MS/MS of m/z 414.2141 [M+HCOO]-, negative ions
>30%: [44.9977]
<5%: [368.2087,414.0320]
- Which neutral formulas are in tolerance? C12H31N7O4S (+0.2 ppm), C20H35NOS2 (-0.3 ppm), C20H27N5O2 (-1.6 ppm), C17H36FNO2S2 (-3.4 ppm), C14H33Cl2N7 (-4.2 ppm); 18 CHNOPSFCl formulas within 5 ppm
- Which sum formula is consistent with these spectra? C20H27N5O2
- Assign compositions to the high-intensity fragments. 368.2087 C20H26N5O2-
- Identify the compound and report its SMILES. CC(=O)NC1CCCN(C(=O)c2cc(C3CC3)nc3c2cnn3C(C)C)C1
- Which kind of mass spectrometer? Orbitrap ID-X
- Which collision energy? NCE 20
